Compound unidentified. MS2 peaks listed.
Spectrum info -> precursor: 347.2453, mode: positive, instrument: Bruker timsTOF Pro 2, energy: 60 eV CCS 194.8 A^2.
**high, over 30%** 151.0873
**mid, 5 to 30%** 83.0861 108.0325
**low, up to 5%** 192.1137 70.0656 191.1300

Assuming [M+H]+, subtracting the adduct gives 347.2453 - 1.0073 = 346.2380 Da for the neutral.
formula_candidates=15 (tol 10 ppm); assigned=C19H30N4O2; error=+3.3 ppm; rdbe=7
Diagnostic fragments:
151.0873 C8H11N2O+, loss of C11H20N2O
108.0325 C5H4N2O+, loss of C14H27N2O
83.0861 C6H11+, loss of C13H20N4O2
Give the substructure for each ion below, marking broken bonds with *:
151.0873 *C(=O)c1cc(CC(C)C)n[nH]1
108.0325 *Cc1cc(C(*)=O)[nH]n1
83.0861 *C1CCCCC1
Best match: N-(1-cyclohexanecarbonylpyrrolidin-3-yl)-3-(2-methylpropyl)-1H-pyrazole-5-carboxamide (C19H30N4O2), SMILES CC(C)Cc1cc(C(=O)NC2CCN(C(=O)C3CCCCC3)C2)[nH]n1
